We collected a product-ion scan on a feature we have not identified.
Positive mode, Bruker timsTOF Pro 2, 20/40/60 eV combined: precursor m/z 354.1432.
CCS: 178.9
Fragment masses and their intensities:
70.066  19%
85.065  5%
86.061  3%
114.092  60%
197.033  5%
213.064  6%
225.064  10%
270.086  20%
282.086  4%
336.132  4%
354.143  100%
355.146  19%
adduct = [M+H]+
formula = C17H18F3N3O2
smiles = C1CC(N2CCC(Nc3ccc(C#N)c(C(F)(F)F)c3)C2=O)CCO1
